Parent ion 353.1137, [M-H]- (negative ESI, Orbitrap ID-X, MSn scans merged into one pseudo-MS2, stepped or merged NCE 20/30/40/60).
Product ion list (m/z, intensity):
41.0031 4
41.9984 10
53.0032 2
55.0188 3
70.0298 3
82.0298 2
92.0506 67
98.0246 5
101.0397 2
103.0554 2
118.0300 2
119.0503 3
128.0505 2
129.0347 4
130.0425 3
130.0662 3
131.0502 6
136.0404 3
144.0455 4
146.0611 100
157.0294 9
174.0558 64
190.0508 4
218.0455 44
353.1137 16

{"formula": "C19H18N2O5", "fragments": "218.0455 C11H8NO4-; 174.0558 C10H8NO2-; 146.0611 C9H8NO-; 92.0506 C6H6N-; 41.9984 CNO-", "smiles": "COc1cccc(N2CC(C(=O)Nc3cccc(C(=O)O)c3)CC2=O)c1"}
